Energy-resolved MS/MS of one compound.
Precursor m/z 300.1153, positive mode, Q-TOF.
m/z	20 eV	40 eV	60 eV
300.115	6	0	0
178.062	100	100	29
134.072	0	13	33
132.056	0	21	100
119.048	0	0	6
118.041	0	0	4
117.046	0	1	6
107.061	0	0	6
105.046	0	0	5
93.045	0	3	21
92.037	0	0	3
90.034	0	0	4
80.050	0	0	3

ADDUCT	[M+H]+
FORMULA	C16H14FN3O2
SMILES	CC(OC(=O)c1cnc2c(c1)ncn2C)c1ccccc1F
NAME	1-(2-fluorophenyl)ethyl 3-methyl-3H-imidazo[4,5-b]pyridine-6-carboxylate
